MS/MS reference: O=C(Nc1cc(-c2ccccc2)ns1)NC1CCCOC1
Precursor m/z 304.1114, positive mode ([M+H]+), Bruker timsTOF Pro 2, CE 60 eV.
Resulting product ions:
- +++, over 30%: 177.0484,160.0219,150.0374,123.0265,106.0655,74.0057
- ++, 5 to 30%: 203.0275,136.0217,117.0575,104.0497,99.9855,77.0384
Ion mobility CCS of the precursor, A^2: 172.5
